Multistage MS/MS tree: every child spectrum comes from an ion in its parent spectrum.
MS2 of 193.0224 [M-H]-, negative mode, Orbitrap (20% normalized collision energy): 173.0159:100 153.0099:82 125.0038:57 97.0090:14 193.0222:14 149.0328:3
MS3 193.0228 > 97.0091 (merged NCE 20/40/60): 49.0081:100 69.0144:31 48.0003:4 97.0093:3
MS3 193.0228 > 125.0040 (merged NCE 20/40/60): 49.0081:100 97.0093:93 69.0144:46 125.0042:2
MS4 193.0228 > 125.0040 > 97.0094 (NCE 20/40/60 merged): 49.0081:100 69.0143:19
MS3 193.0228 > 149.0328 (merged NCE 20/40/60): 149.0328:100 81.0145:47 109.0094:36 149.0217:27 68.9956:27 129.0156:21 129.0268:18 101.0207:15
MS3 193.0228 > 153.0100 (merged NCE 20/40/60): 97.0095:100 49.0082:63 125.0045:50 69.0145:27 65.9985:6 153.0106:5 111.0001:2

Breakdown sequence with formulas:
C6H4F3N2O2- -(CO2)-> C5H4F3N2-
C6H4F3N2O2- -(F2H2)-> C6H2FN2O2-
formula: C6H5F3N2O2
smiles: Cc1[nH]nc(C(F)(F)F)c1C(=O)O
